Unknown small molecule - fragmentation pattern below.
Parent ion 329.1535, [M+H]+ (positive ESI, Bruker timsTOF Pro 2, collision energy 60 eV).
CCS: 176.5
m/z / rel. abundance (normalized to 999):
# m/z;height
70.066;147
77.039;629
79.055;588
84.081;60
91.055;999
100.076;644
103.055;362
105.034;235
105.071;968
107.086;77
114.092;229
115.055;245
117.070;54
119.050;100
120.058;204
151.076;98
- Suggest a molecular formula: C15H24N2O4S
- Annotation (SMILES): COc1ccc(S(=O)(=O)NCCN2CCOCC2)c(C)c1C
